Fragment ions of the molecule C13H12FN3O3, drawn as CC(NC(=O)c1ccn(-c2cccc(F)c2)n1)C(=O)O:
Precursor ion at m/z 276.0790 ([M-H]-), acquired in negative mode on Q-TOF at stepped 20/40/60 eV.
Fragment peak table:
# Peak m/z;norm. int. %
90.0341;8
110.0407;58
134.0408;4
161.0519;100
232.0875;3
276.0784;53
CCS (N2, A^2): 226.9
